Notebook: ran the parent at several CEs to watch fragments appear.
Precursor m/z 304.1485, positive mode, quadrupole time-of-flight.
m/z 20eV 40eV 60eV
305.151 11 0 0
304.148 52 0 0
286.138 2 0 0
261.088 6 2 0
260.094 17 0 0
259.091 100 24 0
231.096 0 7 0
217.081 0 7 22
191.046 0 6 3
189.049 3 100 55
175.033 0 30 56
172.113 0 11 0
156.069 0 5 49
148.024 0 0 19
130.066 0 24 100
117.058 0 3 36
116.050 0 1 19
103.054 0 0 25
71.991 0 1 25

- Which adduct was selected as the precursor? [M+H]+
- Fragment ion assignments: 259.091 C14H15N2OS+; 217.081 C12H13N2S+; 189.049 C10H9N2S+; 175.033 C9H7N2S+; 103.054 C8H7+; 71.991 C2H2NS+
- Which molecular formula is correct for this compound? C16H21N3OS
- Structure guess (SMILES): n1(-c2ccc(C(C)C)cc2)ccnc1SCC(=O)NCC
- Proposed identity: N-ethyl-2-({1-[4-(propan-2-yl)phenyl]-1H-imidazol-2-yl}sulfanyl)acetamide
